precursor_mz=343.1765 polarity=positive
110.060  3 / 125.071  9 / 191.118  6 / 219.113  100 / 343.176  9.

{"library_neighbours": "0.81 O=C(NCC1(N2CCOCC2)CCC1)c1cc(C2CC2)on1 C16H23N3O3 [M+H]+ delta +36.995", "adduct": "[M+H]+", "candidate_formulas": "C18H22N4O3 (+0.1 ppm), C17H30Cl2F2 (-0.1 ppm), C13H31ClN4S2 (+4.0 ppm); 25 CHNOPSFCl formulas within 5 ppm", "formula": "C18H22N4O3", "smiles": "C1CC(Oc2nc(C)cc(C)n2)CN(C(=O)c2cc(C3CC3)on2)C1", "instrument": "Orbitrap ID-X", "collision_energy": "NCE 15"}
